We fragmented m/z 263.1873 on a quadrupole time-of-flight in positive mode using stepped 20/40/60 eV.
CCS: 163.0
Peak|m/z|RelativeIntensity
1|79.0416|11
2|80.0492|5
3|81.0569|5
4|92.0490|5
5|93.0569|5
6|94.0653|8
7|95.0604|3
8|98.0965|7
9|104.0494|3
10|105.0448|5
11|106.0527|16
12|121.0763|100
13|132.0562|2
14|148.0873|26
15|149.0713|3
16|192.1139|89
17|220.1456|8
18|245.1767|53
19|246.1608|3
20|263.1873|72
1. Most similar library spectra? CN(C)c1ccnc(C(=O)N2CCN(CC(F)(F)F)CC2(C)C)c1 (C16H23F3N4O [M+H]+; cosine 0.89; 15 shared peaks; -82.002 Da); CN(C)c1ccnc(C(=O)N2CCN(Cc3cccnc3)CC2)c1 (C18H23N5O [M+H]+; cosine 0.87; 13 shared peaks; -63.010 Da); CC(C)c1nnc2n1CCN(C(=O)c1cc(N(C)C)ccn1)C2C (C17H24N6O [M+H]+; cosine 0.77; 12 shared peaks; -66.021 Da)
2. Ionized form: [M+H]+
3. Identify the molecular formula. C14H22N4O
4. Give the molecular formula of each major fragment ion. 245.1767 C14H21N4+, 192.1139 C10H14N3O+, 121.0763 C7H9N2+
5. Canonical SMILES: CN(C)c1ccnc(C(=O)N2CCNC(C)(C)C2)c1
